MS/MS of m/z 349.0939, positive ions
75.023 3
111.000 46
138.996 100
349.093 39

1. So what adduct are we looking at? [M+H]+
2. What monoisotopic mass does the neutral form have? 348.0852
3. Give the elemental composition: C15H16ClF3N2O2
4. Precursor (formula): C15H17ClF3N2O2+
5. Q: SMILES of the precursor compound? O=C(CC(F)(F)F)N1CCCN(C(=O)c2cccc(Cl)c2)CC1
6. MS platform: Bruker timsTOF Pro 2
7. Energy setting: stepped 20/40/60 eV
8. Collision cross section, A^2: 168.9
